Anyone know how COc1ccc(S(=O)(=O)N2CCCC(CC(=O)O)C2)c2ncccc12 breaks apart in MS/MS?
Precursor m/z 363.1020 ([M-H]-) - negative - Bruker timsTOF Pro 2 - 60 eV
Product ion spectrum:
<mz_array>171.0560 159.0429 159.0319 158.0641 144.0437 143.0360 117.0341 115.0411 64.9714</mz_array>
<intensity_array>0.12 0.05 0.37 0.03 0.27 1.00 0.03 0.17 0.03</intensity_array>
<ann>"" "" "" "" "C9H6NO-" "" "" "" "HO2S-"</ann>
Collision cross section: 176.7
